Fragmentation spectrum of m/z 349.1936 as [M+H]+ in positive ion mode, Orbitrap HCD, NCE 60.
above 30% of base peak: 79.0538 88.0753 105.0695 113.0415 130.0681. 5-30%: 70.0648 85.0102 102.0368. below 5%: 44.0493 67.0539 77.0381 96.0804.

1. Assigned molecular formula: C19H28N2O2S
2. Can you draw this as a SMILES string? Cc1cccc(CC(=O)NCC2(N3CCOCC3)CCSCC2)c1
